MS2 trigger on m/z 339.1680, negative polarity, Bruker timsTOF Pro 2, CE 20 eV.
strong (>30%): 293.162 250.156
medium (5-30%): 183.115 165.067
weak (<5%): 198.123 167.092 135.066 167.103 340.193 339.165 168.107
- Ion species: [M+HCOO]-
- What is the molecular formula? C14H22N4O3
- Which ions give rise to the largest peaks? 293.162 C14H21N4O3-; 250.156 C13H20N3O2-; 183.115 C9H15N2O2-
- 2D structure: CC(C)CN1CC(C(=O)NCC(C)c2ncon2)CC1=O
